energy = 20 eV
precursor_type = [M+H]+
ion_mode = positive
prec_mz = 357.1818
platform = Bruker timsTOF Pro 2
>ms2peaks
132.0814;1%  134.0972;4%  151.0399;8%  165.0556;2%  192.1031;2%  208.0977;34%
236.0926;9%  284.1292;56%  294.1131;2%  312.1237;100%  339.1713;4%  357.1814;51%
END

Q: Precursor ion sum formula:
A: C20H25N2O4+
Q: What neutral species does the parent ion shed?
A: C2H7N (dimethylamine or ethylamine) to 312.1237
Q: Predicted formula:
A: C20H24N2O4
Q: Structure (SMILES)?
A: COc1cccc(C(=O)N(C)C)c1OCC(=O)Nc1ccc(C)cc1C
Q: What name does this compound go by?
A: 2-{[(2,4-dimethylphenyl)carbamoyl]methoxy}-3-methoxy-N,N-dimethylbenzamide
